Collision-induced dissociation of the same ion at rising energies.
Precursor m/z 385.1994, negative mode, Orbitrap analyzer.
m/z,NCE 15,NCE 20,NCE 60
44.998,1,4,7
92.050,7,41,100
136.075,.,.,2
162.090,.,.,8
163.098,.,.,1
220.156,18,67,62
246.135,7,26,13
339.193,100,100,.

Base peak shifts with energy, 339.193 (C18H23N6O-) first, then 92.050 (C6H6N-) at the top of the ramp.
ADDUCT: [M+HCOO]-
FORMULA: C18H24N6O
SMILES: Cc1nc(N2CCN(C)CC2)nc(C)c1NC(=O)Nc1ccccc1
